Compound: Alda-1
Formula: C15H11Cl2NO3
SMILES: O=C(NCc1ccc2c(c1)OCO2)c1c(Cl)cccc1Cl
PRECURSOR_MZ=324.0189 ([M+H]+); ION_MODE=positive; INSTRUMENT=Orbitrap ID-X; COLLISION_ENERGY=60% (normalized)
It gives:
| m/e | intensity |
| ---: | ---: |
| 77.038 | 3 |
| 79.054 | 9 |
| 95.049 | 6 |
| 105.033 | 4 |
| 135.044 | 100 |
| 172.955 | 8 |
